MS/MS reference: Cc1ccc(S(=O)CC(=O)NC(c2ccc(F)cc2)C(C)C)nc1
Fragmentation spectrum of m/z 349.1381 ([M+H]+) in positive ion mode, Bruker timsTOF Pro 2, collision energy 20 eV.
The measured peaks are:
moderate (5 to 30%): [331.128 [C18H20FN2OS+] / 199.055 / 154.033 / 153.049 / 109.046 [C7H6F+]]
intense (over 30%): [260.055 / 232.060 / 182.028 [C8H8NO2S+] / 181.044 / 166.033 / 151.093 [C10H12F+] / 126.038]
CCS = 185.6
